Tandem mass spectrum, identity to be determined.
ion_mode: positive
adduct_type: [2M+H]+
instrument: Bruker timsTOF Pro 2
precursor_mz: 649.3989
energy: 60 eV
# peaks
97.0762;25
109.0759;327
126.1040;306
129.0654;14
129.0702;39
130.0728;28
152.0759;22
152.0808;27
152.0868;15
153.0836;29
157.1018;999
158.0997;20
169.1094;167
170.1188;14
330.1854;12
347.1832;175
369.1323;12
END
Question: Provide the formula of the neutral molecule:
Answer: C19H24N4O
Question: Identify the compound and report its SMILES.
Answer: Cn1nccc1CCNC(=O)NC1CC2CCCc3cccc1c32
